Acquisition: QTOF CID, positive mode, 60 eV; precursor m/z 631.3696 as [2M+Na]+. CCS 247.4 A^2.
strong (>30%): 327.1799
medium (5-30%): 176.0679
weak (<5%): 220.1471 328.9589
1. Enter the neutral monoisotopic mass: 304.1899
2. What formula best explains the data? C16H24N4O2
3. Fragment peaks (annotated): 327.1799 C16H24N4NaO2+
4. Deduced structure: CCC(C(=O)N(C)c1cccnc1N(C)C)N1CCCC1=O
